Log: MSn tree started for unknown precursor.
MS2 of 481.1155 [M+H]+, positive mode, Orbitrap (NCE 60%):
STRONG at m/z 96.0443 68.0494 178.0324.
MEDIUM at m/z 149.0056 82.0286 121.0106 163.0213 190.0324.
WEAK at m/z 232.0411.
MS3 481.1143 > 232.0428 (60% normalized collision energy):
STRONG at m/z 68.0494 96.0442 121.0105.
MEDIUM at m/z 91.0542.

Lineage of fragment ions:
C21H20F3N4O4S+ -(C9H10F3N3O2)-> C12H10NO2S+
Empirical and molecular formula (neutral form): C21H19F3N4O4S
What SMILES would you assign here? Cc1cc(CSc2ccccc2C(=O)NCCNc2ccc(C(F)(F)F)cc2[N+](=O)[O-])on1
